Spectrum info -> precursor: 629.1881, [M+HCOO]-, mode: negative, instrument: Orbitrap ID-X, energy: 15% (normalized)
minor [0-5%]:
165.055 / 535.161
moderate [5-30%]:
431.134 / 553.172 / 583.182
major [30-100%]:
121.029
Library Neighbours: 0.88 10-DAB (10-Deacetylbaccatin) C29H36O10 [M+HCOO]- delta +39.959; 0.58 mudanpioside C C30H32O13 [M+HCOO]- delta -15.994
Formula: C30H32O12
Class: Lipids and lipid-like molecules > Prenol lipids > Terpene glycosides
Name: Benzoylpaeoniflorin
Smiles: C1(O)C(O)C(COC(=O)c2ccccc2)OC(OC23CC4C5(O)CC2(C)OC(O5)C43COC(=O)c2ccccc2)C1O
Reported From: Paeonia lactiflora, Paeonia emodi, among others
